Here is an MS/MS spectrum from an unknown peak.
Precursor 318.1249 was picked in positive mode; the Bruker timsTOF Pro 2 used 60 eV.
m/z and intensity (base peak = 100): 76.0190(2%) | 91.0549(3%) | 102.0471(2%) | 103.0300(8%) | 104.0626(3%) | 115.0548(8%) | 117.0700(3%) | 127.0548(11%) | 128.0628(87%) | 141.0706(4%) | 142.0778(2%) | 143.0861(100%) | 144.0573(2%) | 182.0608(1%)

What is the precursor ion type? [M+H]+. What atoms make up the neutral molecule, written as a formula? C19H15N3O2. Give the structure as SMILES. CCc1ccc(-c2ccc(C(=O)Nc3ccc(C#N)cn3)o2)cc1.
